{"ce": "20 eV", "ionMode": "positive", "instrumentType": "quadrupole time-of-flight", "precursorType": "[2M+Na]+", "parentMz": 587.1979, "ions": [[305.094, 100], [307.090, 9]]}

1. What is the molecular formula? C13H18N2O3S
